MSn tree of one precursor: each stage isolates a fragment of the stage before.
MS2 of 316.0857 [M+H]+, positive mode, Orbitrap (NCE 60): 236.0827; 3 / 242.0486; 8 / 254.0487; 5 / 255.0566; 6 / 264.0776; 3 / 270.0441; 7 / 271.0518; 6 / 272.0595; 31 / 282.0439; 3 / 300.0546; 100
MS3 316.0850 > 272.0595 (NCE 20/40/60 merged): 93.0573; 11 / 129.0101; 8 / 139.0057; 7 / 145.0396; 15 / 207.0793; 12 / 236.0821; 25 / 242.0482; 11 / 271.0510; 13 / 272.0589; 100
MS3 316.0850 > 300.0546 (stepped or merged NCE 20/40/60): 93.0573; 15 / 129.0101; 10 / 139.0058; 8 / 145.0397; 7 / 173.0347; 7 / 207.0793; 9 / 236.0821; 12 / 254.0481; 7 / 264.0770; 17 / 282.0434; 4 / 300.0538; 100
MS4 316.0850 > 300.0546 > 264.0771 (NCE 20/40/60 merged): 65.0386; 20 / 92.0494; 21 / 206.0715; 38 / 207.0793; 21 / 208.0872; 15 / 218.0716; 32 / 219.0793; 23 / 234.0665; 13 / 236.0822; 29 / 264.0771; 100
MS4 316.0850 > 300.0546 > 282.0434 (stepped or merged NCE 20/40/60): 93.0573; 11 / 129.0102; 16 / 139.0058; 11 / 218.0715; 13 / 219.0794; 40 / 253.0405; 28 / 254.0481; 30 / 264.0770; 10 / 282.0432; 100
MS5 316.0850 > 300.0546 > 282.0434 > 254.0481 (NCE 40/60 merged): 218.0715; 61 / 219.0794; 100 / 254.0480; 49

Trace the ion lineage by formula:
C16H15ClN3O2+ -(C2H4O)-> C14H11ClN3O+
C16H15ClN3O2+ -(CH4)-> C15H11ClN3O2+ -(ClH)-> C15H10N3O2+
C16H15ClN3O2+ -(CH4)-> C15H11ClN3O2+ -(H2O)-> C15H9ClN3O+ -(CO)-> C14H9ClN3+
FORMULA: C16H14ClN3O2
SMILES: COc1cc2ncnc(Nc3cccc(Cl)c3)c2cc1OC
NAME: Tyrphostin
